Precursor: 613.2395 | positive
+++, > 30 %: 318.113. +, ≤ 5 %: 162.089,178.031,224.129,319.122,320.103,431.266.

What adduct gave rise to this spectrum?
[2M+Na]+
What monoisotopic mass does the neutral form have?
295.1242
Provide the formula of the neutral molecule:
C15H21NO3S
Top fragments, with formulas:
178.031 C9H8NOS+
rdbe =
6
Enter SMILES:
C(Cc1ccsc1)C(=O)NC1(CC(=O)O)CCCCC1
Which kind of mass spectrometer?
Bruker timsTOF Pro 2
Which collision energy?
40 eV
CCS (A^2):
236.1
